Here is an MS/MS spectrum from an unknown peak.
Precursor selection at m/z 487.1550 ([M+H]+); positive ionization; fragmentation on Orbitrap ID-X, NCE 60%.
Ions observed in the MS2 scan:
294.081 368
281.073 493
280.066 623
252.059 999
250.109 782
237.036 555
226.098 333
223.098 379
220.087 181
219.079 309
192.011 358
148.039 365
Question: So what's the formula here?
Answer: C25H22N6O3S
Question: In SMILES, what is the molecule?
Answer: C(=O)(CSc1nnc2c3cc(-c4ccc(C)cc4)nn3ccn12)Nc1ccccc1C(=O)OCC
